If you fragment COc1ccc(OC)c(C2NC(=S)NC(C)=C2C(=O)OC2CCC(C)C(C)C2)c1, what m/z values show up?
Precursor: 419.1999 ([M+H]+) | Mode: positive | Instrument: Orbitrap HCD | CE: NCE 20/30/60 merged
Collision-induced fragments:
- HIGH (over 30%): 233.0810
- MID (5 to 30%): 250.1074 176.0468 171.0224 232.0969 215.0703 173.0836 69.0697 204.1019 419.2007 309.0907 191.0702
